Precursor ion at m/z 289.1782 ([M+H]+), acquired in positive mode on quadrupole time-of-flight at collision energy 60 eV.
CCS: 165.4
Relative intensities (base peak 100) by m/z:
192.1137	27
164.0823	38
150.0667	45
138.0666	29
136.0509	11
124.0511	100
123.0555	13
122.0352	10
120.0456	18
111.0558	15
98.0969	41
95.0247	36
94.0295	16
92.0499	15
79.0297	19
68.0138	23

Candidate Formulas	C11H21FN6O2 (-0.3 ppm), C13H25ClN4O (-2.7 ppm), C14H20N6O (+3.7 ppm), C13H24N2O5 (+8.3 ppm); 15 CHNOPSFCl formulas within 10 ppm
Formula	C14H20N6O
Groups	piperidine, pyrimidine
Smiles	C1CN(c2cc(OCC)ncn2)CCC1Cn1ccnn1
Name	4-ethoxy-6-{4-[(1H-1,2,3-triazol-1-yl)methyl]piperidin-1-yl}pyrimidine
